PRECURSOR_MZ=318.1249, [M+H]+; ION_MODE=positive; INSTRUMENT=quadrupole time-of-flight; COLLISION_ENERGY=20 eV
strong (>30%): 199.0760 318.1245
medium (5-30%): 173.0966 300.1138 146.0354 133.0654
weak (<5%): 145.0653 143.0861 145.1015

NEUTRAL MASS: 317.1164
PRECURSOR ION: C19H16N3O2+
FRAGMENTS: 300.1138 C19H14N3O+, 199.0760 C13H11O2+, 173.0966 C12H13O+, 146.0354 C7H4N3O+, 145.0653 C10H9O+
NEUTRAL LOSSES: H2O (water) to 300.1138
FORMULA: C19H15N3O2
RDBE: 14
GROUPS: amide, nitrile, benzene ring, pyridine, furan
SMILES: CCc1ccc(-c2ccc(C(=O)Nc3ccc(C#N)cn3)o2)cc1
